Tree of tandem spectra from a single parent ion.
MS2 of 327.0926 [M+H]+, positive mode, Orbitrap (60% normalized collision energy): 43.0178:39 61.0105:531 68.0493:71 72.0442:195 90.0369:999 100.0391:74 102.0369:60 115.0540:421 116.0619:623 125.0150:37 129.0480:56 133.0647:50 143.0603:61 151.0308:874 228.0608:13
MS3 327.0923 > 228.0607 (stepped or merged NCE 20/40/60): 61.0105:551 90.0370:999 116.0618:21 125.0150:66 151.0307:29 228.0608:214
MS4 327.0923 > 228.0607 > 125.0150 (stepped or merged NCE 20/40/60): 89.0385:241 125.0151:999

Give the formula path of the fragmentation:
C15H20ClN2O2S+ -(C4H5NO2)-> C11H15ClNS+ -(C4H9NS)-> C7H6Cl+
{"formula": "C15H19ClN2O2S", "smiles": "CC(=O)NCC(=O)N1CCSC(c2ccccc2Cl)CC1"}
